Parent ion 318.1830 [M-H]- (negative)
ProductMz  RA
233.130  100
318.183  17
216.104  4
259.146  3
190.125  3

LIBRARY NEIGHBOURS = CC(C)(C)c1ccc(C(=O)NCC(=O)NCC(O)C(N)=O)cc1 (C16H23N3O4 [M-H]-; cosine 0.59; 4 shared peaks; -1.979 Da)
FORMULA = C17H25N3O3
FRAGMENTS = 259.146 C15H19N2O2-; 233.130 C13H17N2O2-; 216.104 C13H14NO2-
SMILES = CC(CC(N)=O)NC(=O)CNC(=O)c1ccc(C(C)(C)C)cc1
NAME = 3-{2-[(4-tert-butylphenyl)formamido]acetamido}butanamide
INSTRUMENT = Bruker timsTOF Pro 2
COLLISION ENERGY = 20/40/60 eV combined
CCS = 187.3
